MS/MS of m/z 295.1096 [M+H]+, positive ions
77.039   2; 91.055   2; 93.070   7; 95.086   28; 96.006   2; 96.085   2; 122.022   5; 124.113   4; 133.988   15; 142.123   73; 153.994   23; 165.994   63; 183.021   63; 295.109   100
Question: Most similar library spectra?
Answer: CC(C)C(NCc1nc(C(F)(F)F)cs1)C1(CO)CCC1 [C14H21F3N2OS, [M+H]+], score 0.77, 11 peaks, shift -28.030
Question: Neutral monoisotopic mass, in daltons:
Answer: 294.1014
Question: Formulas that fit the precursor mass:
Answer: C9H18F4N2O2S (-0.6 ppm), C12H17F3N2OS (+3.2 ppm), C8H17F3N2O6 (-5.3 ppm), C9H13F3N6O2 (-9.8 ppm); 38 CHNOPSFCl formulas within 10 ppm
Question: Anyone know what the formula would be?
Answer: C12H17F3N2OS
Question: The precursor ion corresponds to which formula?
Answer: C12H18F3N2OS+
Question: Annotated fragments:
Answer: 183.021 C5H6F3N2S+, 165.994 C5H3F3NS+, 153.994 C4H3F3NS+, 142.123 C8H16NO+, 95.086 C7H11+
Question: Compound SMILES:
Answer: c1sc(CNC2CCCCC2CO)nc1C(F)(F)F
Question: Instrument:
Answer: Bruker timsTOF Pro 2
Question: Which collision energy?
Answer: stepped 20/40/60 eV
Question: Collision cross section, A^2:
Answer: 163.6
